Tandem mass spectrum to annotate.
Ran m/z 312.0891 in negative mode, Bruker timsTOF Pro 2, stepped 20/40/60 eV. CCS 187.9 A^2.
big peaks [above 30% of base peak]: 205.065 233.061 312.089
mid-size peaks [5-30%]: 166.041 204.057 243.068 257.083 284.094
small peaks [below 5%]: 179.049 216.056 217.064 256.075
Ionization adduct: [M-H]-
What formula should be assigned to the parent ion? C18H10N5O-
Which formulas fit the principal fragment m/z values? 284.094 C17H10N5-, 257.083 C16H9N4-, 233.061 C14H7N3O-, 204.057 C13H6N3-
Elemental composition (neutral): C18H11N5O
Which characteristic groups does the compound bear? nitrile, benzene ring, imidazole
Q: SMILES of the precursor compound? N#Cc1ccc2[nH]c(-c3ccc(Oc4cnccn4)cc3)nc2c1
What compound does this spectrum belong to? 2-[4-(pyrazin-2-yloxy)phenyl]-1H-1,3-benzodiazole-5-carbonitrile
